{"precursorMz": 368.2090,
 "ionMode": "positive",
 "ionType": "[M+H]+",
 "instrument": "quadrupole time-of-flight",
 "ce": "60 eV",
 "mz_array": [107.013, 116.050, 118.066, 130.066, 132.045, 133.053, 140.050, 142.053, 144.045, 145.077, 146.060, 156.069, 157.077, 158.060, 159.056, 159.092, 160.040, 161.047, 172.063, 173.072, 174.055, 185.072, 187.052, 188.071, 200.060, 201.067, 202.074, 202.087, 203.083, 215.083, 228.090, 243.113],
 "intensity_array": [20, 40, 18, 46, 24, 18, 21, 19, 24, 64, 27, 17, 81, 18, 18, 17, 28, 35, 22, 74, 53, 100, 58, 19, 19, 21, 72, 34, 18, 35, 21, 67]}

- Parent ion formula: C20H26N5O2+
- Annotate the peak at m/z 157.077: C10H9N2+
- Loss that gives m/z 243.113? C6H11N3
- Which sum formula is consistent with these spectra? C20H25N5O2
- Compute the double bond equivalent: 11
- What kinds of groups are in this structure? secondary amine; benzene ring; pyrazole
- Annotated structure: Cc1cnn(CCNCc2cn(C)nc2-c2ccc3c(c2)OCCCO3)c1
